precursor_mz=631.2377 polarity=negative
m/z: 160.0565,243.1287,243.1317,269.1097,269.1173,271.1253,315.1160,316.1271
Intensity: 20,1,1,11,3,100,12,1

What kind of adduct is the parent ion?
[2M-H]-
Neutral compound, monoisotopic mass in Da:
316.1223
Neutral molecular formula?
C17H17FN2O3
Which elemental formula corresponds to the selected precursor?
C34H33F2N4O6-
What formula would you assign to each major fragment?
271.1253 C16H16FN2O-; 269.1097 C16H14FN2O-; 160.0565 C10H7FN-
Which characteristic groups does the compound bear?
carboxylic acid, amide, benzene ring, pyridine, piperidine, aryl fluoride
Suggested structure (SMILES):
Cc1nc2cc(F)ccc2cc1C(=O)N1CCCCC1C(=O)O
Which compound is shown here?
1-(7-fluoro-2-methylquinoline-3-carbonyl)piperidine-2-carboxylic acid
Instrument:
Bruker timsTOF Pro 2
CE:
60 eV
Collision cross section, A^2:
239.4
